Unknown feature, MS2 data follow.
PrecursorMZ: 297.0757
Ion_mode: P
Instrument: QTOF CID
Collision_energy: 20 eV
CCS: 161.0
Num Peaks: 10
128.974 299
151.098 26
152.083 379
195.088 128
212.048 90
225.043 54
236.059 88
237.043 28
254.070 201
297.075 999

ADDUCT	[M+H]+
NEUTRAL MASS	296.0676
PRECURSOR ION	C12H14ClN4O3+
FRAGMENTS	254.070 C11H13ClN3O2+, 152.083 C7H10N3O+, 128.974 C5H2ClO2+
NEUTRAL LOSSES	CHNO (isocyanic acid) to 254.070
FORMULA	C12H13ClN4O3
RDBE	8
GROUPS	amide; aniline nitrogen; piperidine; furan; aryl chloride
SMILES	Nc1nnc(C2CCCN(C(=O)c3ccoc3Cl)C2)o1
